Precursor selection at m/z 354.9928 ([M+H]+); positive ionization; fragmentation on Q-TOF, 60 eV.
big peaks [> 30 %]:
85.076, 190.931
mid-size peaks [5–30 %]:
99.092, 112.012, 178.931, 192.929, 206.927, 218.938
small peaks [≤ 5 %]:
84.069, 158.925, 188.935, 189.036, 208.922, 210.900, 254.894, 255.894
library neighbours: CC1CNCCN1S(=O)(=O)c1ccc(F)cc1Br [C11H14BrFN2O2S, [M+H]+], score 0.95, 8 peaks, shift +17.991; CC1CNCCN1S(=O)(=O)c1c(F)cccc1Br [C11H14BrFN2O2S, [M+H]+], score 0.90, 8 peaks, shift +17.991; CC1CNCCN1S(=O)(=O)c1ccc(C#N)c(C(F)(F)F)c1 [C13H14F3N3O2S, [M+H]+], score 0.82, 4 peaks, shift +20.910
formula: C11H13BrF2N2O2S
fragments: 190.931 C6H2BrF2+, 112.012 C6H2F2+, 85.076 C4H9N2+
smiles: CC1CNCCN1S(=O)(=O)c1cc(Br)c(F)cc1F
